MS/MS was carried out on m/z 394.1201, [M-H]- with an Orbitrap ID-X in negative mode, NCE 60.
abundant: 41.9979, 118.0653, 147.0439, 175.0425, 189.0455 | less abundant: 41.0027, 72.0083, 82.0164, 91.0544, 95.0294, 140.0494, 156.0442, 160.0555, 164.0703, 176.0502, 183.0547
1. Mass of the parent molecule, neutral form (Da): 395.1281
2. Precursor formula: C21H17FN3O4-
3. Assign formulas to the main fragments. 164.0703 C9H10NO2-; 118.0653 C8H8N-; 95.0294 C6H4F-; 72.0083 C2H2NO2-; 41.9979 CNO-
4. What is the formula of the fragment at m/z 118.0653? C8H8N-
5. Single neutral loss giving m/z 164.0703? C12H7FN2O2
6. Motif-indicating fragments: 41.9979 = cyanate
7. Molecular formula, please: C21H18FN3O4
8. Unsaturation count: 14
9. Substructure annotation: carboxylic acid; amide; benzene ring; aryl fluoride
10. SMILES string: O=C(Cn1nc(-c2ccccc2F)ccc1=O)NC(Cc1ccccc1)C(=O)O
